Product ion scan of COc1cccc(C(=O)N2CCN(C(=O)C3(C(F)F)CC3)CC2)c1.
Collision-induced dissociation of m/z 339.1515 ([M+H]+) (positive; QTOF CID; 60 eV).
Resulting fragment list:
71.030   0.04 <C4H4F+>; 77.040   1.00; 79.055   0.06; 91.037   0.10 <C4H5F2+>; 92.027   0.74; 107.050   0.90; 119.031   0.04 <C5H5F2O+>; 125.061   0.03; 135.046   0.44
